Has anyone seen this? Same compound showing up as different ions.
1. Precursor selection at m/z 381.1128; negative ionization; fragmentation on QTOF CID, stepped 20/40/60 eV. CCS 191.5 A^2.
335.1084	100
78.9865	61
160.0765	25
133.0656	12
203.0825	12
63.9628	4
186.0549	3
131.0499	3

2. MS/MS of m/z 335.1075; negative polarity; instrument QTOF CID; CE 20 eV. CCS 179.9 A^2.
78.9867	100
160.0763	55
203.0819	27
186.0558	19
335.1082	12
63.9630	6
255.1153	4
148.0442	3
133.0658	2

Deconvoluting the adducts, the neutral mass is 336.1146 from 381.1128 as [M+HCOO]-; 336.1148 from 335.1075 as [M-H]-.
Formula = C16H20N2O4S
Fragments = from the [M-H]- precursor, 203.0819 C11H11N2O2-; 186.0558 C11H8NO2-; 160.0763 C10H10NO-; 78.9867 CH3O2S-; 63.9630 O2S-
Smiles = Cc1c(CNC(=O)N2CCC(S(C)(=O)=O)C2)oc2ccccc12
